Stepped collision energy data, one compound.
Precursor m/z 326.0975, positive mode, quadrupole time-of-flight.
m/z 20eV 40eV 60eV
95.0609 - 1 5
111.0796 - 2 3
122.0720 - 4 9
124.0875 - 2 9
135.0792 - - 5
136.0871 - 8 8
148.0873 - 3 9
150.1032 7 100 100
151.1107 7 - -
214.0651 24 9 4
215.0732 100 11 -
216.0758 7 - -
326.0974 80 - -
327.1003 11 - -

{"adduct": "[M+H]+", "formula": "C14H16FN3O3S", "smiles": "CC(Oc1ccc(F)cc1)c1nnc2n1CCS(=O)(=O)CC2", "name": "3-[1-(4-fluorophenoxy)ethyl]-5H,6H,8H,9H-7lambda6-[1,2,4]triazolo[4,3-d][1,4]thiazepine-7,7-dione"}
